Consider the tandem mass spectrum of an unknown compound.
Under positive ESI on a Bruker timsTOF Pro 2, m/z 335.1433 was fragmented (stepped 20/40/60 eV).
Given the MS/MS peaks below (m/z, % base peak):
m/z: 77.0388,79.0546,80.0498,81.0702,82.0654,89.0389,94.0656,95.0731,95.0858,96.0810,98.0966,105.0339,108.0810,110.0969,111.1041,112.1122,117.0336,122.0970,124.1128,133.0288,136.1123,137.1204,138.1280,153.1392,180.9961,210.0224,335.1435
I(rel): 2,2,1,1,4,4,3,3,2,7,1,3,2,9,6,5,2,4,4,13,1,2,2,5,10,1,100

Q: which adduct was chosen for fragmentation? [M+H]+. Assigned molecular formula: C17H22N2O3S. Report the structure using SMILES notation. CN1CCCC2(CCN(S(=O)(=O)c3cc4ccccc4o3)C2)C1. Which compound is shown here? 2-(1-benzofuran-2-sulfonyl)-7-methyl-2,7-diazaspiro[4.5]decane.
